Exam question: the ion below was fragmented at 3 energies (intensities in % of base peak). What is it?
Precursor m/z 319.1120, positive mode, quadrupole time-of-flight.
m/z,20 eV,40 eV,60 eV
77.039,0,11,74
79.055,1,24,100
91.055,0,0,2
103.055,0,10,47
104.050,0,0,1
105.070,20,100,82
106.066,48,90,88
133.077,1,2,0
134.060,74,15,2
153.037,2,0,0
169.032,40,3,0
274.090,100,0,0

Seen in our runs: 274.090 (C15H16NO2S+) tops the low-energy scan, 79.055 (C6H7+) tops the high-energy scan.
adduct	[M+H]+
fragments	274.090 C15H16NO2S+, 169.032 C8H9O2S+, 134.060 C8H8NO+, 106.066 C7H8N+, 105.070 C8H9+, 103.055 C8H7+, 79.055 C6H7+, 77.039 C6H5+
formula	C16H18N2O3S
smiles	Cc1ccc(S(=O)(=O)NC(C(N)=O)c2ccccc2)c(C)c1
